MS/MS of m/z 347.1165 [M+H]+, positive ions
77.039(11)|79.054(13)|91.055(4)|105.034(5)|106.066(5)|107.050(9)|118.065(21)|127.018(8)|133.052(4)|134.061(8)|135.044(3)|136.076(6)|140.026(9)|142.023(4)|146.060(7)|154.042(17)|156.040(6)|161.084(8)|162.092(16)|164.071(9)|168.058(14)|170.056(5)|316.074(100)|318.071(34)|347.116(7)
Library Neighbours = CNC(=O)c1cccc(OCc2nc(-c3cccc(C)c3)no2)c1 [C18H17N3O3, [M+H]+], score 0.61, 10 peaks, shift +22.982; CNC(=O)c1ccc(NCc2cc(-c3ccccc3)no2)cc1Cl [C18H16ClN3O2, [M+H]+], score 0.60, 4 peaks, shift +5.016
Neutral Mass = 346.1084
Formula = C18H19ClN2O3
Fragments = 316.074 C17H15ClNO3+, 168.058 C9H11ClN+, 162.092 C10H12NO+, 154.042 C8H9ClN+, 118.065 C8H8N+
Neutral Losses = CH5N (methylamine) to 316.074
Diagnostic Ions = 77.039 = phenyl
Smiles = CCN(C(=O)COc1cccc(C(=O)NC)c1)c1ccccc1Cl
Instrument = Bruker timsTOF Pro 2
Collision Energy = stepped 20/40/60 eV
Ccs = 177.4
